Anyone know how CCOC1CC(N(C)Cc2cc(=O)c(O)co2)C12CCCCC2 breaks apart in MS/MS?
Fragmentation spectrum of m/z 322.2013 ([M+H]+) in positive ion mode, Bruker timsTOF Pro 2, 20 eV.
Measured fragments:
Ion m/z, rel_int, label
322.202, 100, C18H28NO4+
121.102, 78, C9H13+
167.144, 46, C11H19O+
276.160, 22, C16H22NO3+
85.065, 21, C5H9O+
93.070, 15, C7H9+
156.066, 14, C7H10NO3+
79.054, 8, C6H7+
